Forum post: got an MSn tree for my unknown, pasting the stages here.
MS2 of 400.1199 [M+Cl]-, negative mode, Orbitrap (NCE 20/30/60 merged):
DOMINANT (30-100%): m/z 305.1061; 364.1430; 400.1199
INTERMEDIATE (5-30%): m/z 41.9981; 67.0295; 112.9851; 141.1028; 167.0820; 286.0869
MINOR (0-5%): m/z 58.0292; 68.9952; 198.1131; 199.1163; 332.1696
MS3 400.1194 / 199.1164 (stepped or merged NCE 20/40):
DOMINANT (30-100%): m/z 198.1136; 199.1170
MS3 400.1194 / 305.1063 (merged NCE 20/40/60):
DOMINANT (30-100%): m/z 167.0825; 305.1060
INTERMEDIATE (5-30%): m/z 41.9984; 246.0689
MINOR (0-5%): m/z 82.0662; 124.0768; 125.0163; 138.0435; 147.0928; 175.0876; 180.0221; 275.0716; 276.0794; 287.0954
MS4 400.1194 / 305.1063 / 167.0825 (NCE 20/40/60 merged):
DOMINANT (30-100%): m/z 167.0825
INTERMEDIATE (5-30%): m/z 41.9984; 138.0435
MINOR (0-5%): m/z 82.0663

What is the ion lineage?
C18H24Cl2N3O3-, minus C2H6ClNO gives C16H18ClN2O2-, minus C8H7Cl gives C8H11N2O2-
FORMULA: C18H24ClN3O3
SMILES: CNC(=O)C1(NC(=O)CC(NC(C)=O)c2ccc(Cl)cc2)CCCC1
